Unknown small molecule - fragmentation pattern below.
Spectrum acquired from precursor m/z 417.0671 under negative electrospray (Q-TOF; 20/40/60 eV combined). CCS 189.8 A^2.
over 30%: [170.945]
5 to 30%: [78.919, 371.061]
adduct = [M+HCOO]-
neutral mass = 372.0685
precursor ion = C16H22BrN2O6-
diagnostic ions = 78.919 = bromide
formula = C15H21BrN2O4
smiles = CC(CNC(=O)N1CCOC(CO)C1)Oc1ccccc1Br
